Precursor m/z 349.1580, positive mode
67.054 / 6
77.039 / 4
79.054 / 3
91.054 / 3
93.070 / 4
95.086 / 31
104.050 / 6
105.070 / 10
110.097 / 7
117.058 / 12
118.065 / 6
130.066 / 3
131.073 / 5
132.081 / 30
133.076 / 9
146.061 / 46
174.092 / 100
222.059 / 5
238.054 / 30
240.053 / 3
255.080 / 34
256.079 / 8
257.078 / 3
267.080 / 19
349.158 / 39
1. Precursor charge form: [M+H]+
2. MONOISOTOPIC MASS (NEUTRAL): 348.1508
3. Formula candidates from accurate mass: C18H24N2O3S (-0.1 ppm), C15H25FN2O4S (-3.4 ppm), C15H23ClF2N4O (-6.1 ppm), C12H26F2N2O5S (-6.7 ppm), C11H24F3N4O3P (-8.9 ppm); 65 CHNOPSFCl formulas within 10 ppm
4. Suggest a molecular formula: C18H24N2O3S
5. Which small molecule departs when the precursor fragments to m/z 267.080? C6H10
6. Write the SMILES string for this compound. CC(=O)N1CCCc2ccc(S(=O)(=O)NCC3CC=CCC3)cc21
7. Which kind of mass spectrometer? Bruker timsTOF Pro 2
8. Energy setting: 20/40/60 eV combined
9. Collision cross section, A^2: 190.4
